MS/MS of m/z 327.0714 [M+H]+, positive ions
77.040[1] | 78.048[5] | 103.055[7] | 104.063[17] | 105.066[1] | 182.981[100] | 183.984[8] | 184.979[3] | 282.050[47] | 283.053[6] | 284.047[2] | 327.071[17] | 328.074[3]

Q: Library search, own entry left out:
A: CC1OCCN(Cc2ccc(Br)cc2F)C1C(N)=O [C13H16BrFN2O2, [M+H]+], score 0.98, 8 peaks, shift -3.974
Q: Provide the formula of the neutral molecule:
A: C14H19BrN2O2
Q: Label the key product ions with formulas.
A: 282.050 C13H17BrNO+; 182.981 C8H8Br+; 104.063 C8H8+; 103.055 C8H7+
Q: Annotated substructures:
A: amide; methoxy; tertiary amine; benzene ring; pyrrolidine; aryl bromide
Q: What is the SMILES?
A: COC1CC(C(N)=O)N(Cc2ccc(C)cc2Br)C1
Q: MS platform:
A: Bruker timsTOF Pro 2
Q: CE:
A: stepped 20/40/60 eV
